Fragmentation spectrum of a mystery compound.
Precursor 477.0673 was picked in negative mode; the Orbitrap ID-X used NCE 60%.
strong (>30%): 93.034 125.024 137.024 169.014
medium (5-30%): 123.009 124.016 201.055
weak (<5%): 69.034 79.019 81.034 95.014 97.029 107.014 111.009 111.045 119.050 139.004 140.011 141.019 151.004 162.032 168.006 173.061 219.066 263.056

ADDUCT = [M-H]-
FORMULA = C21H18O13
NP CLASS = Shikimates and Phenylpropanoids > Phenolic acids (C6-C1)
NAME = 3,5-Di-O-galloylshikimic acid
SMILES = O=C(O)C1=CC(OC(=O)c2cc(O)c(O)c(O)c2)C(O)C(OC(=O)c2cc(O)c(O)c(O)c2)C1
REPORTED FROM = Castanopsis sieboldii, Castanopsis cuspidata
